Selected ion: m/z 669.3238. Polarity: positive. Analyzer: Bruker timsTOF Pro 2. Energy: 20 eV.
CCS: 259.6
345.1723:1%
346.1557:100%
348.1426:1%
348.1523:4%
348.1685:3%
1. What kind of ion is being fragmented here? [2M+Na]+
2. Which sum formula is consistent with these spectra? C16H25N3O2S
3. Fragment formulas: 346.1557 C16H25N3NaO2S+
